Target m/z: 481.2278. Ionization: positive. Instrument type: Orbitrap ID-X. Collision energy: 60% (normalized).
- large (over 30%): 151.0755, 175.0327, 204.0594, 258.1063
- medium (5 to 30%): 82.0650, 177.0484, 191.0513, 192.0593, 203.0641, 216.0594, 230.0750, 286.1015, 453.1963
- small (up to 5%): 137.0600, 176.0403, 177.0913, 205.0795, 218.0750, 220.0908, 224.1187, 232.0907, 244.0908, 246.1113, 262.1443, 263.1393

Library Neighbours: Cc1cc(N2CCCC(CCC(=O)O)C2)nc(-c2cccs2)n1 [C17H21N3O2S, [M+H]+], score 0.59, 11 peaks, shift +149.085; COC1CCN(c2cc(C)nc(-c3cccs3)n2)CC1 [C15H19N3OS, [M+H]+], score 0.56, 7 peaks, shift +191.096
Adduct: [M+H]+
Formula: C26H32N4O3S
Fragments: 204.0594 C10H10N3S+; 175.0327 C9H7N2S+; 151.0755 C9H11O2+
Smiles: COc1cc(CNC(=O)C2CCN(c3nc(C4CCC4)nc4csc(C)c34)CC2)cc(OC)c1
Name: 1-{2-CYCLOBUTYL-5-METHYLTHIENO[3,4-D]PYRIMIDIN-4-YL}-N-[(3,5-DIMETHOXYPHENYL)METHYL]PIPERIDINE-4-CARBOXAMIDE
